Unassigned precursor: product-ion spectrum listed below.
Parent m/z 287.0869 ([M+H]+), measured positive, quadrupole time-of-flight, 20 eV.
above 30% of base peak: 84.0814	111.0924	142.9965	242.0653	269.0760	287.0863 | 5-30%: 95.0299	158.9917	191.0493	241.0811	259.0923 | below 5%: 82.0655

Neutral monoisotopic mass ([M+H]+): 287.0869 - 1.0073 = 286.0796 Da
10 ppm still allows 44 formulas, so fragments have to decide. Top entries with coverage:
C9H16F2N2O4S -0.9 ppm, 75%
C12H15FN2O3S +3.1 ppm, 100%
C7H16ClFN6OS +6.1 ppm, 72%
C9H13F3N2O5 +6.9 ppm, 71%
C15H14N2O2S +7.1 ppm, 75%
Peak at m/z 95.0299: consistent with C6H4F+ from C12H15FN2O3S, impossible for C15H14N2O2S.
Top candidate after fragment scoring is C12H15FN2O3S at +3.1 ppm with RDBE 6.
Given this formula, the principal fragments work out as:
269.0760 C12H14FN2O2S+, loss of water (H2O)
242.0653 C11H13FNO2S+, loss of formamide (or NH3 + CO) (CH3NO)
142.9965 C6H4FOS+, loss of C6H12N2O2
111.0924 C6H11N2+, loss of C6H5FO3S
84.0814 C5H10N+, loss of C7H6FNO3S
Pieces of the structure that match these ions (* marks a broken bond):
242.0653 *CCCCC(*)NS(=O)(=O)c1ccc(F)cc1
Structure: C1(NS(=O)(=O)c2ccc(F)cc2)CCCCNC1=O (C12H15FN2O3S).
